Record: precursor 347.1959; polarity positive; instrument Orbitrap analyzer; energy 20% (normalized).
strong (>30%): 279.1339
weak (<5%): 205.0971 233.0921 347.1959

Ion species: [M+H]+. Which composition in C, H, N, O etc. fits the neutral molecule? C19H26N2O4. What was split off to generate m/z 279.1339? C5H8. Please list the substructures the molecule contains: ester, amide, pyridine, piperidine. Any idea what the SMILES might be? N1(C(=O)c2ccnc(OC3CCCC3)c2)CCC(C(=O)OCC)CC1.
